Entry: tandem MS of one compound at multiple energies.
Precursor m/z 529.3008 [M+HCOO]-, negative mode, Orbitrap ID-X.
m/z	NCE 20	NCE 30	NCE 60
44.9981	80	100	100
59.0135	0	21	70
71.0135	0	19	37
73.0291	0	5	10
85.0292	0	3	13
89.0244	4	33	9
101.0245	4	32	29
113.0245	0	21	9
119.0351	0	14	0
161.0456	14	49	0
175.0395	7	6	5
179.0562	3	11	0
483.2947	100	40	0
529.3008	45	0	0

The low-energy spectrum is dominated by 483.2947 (C26H43O8-), the high-energy spectrum by 44.9981 (CHO2-).
{"fragments": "483.2947 C26H43O8-, 179.0562 C6H11O6-, 161.0456 C6H9O5-, 119.0351 C4H7O4-, 113.0245 C5H5O3-, 101.0245 C4H5O3-, 89.0244 C3H5O3-, 85.0292 C4H5O2-", "formula": "C26H44O8", "smiles": "C1(=C)C(OC2OC(CO)C(O)C(O)C2O)CC2C(C)(C)C(O)CCC2(C)C1CCC(C)=CCO", "reported_from": "Acanthospermum hispidum"}
